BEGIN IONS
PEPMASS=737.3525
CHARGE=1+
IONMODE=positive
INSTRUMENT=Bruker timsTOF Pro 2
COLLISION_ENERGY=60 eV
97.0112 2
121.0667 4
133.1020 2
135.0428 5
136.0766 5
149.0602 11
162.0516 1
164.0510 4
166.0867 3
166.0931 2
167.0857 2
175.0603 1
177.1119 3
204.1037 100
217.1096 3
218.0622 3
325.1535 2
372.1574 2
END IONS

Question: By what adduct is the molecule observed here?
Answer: [2M+H]+
Question: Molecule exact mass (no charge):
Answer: 368.1736
Question: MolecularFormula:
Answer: C21H24N2O4
Question: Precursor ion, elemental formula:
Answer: C42H49N4O8+
Question: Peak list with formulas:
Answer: 204.1037 C12H14NO2+, 149.0602 C9H9O2+, 136.0766 C8H10NO+
Question: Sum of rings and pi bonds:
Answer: 11
Question: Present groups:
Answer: amide; lactam; benzene ring
Question: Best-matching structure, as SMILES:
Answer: CCOc1ccccc1C(=O)NC(C)c1ccc2c(c1)OC(CC)C(=O)N2
